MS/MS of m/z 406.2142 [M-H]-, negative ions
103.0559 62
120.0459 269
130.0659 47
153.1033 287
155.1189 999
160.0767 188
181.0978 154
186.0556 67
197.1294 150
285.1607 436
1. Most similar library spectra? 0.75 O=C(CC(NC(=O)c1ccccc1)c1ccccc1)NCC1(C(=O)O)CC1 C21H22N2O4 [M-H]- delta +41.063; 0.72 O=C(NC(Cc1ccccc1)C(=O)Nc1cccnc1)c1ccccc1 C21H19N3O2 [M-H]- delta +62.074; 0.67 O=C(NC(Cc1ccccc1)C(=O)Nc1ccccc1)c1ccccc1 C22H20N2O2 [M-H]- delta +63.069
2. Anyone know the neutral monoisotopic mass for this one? 407.2209
3. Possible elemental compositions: C24H29N3O3 (+1.4 ppm), C16H30F5N3O3 (+1.8 ppm), C18H31F2N3O5 (-4.2 ppm); 62 CHNOPSFCl formulas within 10 ppm
4. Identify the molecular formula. C24H29N3O3
5. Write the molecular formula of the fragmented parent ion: C24H28N3O3-
6. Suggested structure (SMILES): O=C(CC(NC(=O)c1ccccc1)c1ccccc1)NCC(=O)NC1CCCCC1
7. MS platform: Bruker timsTOF Pro 2
8. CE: 40 eV
9. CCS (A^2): 203.0
